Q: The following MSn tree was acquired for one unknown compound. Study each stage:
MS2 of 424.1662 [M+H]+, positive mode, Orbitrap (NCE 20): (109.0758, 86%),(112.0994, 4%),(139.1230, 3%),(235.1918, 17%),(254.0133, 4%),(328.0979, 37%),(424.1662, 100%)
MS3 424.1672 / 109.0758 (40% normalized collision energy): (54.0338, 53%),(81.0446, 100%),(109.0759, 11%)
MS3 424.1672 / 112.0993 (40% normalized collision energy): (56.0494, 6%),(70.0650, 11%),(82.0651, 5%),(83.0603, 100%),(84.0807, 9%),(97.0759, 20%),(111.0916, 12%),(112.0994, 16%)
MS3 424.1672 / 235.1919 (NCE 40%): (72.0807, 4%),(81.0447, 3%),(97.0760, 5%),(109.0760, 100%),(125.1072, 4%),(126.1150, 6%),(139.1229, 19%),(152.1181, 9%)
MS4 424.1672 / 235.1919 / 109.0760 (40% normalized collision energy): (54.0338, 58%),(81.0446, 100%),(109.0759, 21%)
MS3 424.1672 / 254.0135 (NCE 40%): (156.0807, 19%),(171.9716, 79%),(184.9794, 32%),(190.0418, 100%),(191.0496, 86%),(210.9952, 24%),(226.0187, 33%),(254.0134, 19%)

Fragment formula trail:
C20H28Cl2N5O+, minus C14H19Cl2N3O gives C6H9N2+
C20H28Cl2N5O+, minus C14H16Cl2N3O gives C6H12N2+
C20H28Cl2N5O+, minus C7H5Cl2NO gives C13H23N4+, minus C7H14N2 gives C6H9N2+
C20H28Cl2N5O+, minus C8H18N4 gives C12H10Cl2NO+
Question: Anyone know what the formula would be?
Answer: C20H27Cl2N5O
Question: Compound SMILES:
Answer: C1CN(C(C)C(=O)Nc2cccc(Cl)c2Cl)CCCN1Cc1nccn1CC
